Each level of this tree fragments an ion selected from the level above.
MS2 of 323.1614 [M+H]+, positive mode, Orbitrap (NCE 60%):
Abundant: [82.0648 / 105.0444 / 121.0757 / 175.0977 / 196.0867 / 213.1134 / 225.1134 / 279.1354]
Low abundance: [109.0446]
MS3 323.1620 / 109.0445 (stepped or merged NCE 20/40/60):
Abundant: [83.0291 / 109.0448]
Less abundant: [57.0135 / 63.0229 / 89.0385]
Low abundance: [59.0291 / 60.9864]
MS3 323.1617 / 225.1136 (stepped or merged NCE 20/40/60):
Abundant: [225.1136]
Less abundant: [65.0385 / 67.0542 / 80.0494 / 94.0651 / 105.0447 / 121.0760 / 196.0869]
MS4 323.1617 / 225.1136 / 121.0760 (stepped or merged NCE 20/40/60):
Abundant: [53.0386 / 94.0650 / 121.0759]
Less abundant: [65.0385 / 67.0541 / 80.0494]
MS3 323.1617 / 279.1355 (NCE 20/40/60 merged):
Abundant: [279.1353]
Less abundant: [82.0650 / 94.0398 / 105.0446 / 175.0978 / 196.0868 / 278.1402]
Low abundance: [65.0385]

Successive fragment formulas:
C17H19N6O+, minus C2H4O gives C15H15N6+
{"formula": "C17H18N6O", "smiles": "OCCn1cc(Nc2nc(-c3cccnc3)nc3c2CCC3)cn1"}
